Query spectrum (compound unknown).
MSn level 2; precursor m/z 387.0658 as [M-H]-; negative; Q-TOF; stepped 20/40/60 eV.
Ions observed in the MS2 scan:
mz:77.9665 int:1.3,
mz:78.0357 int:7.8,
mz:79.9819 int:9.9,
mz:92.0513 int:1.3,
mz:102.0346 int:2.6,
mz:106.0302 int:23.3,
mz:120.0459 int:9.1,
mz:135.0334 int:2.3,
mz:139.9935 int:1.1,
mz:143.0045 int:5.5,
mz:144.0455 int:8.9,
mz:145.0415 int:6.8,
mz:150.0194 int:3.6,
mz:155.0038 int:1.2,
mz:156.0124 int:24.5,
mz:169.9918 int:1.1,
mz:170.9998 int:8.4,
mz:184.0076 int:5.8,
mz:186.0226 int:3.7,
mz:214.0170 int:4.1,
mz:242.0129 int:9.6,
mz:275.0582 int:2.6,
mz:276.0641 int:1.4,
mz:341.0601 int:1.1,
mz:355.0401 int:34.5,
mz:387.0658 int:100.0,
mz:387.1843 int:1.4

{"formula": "C18H16N2O6S", "smiles": "COc1ccc(S(N)(=O)=O)cc1C(=O)OCc1ncc(-c2ccccc2)o1", "name": "(5-phenyl-1,3-oxazol-2-yl)methyl 2-methoxy-5-sulfamoylbenzoate"}
